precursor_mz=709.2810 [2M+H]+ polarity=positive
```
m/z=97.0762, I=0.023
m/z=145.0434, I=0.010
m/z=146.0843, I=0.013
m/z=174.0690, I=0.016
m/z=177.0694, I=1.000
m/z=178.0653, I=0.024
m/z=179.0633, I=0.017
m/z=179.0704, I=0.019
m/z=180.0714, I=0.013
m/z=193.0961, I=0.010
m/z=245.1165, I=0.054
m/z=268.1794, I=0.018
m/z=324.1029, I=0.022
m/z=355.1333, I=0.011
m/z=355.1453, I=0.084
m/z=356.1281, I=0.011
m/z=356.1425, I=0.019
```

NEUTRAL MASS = 354.1362
FORMULA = C15H22N4O4S
FRAGMENTS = 177.0694 C6H13N2O2S+
GROUPS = amide, tertiary amine, sulfonamide, benzene ring, piperazine
SMILES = CNC(=O)c1cccc(NC(=O)CN2CCN(S(C)(=O)=O)CC2)c1
NAME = 3-[2-(4-methanesulfonylpiperazin-1-yl)acetamido]-N-methylbenzamide
INSTRUMENT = Bruker timsTOF Pro 2
COLLISION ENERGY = 60 eV
CCS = 253.8
